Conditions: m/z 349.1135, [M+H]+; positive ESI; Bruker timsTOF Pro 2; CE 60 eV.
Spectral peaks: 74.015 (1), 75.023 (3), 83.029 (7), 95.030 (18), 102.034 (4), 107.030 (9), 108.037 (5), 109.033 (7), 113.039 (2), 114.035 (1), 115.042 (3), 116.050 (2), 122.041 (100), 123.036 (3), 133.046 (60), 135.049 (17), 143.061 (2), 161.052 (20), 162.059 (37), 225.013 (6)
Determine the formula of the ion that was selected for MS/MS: C16H18FN4O2S+
Formula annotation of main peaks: 225.013 C9H6FN2O2S+; 162.059 C6H12NO2S+; 161.052 C9H6FN2+; 95.030 C6H4F+; 75.023 C6H3+
What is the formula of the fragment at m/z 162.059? C6H12NO2S+
Proposed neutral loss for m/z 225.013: C7H12N2
Give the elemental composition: C16H17FN4O2S
What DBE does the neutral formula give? 10
Structure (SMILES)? N#CCN(C1CCCC1)S(=O)(=O)c1cnn(-c2ccccc2F)c1
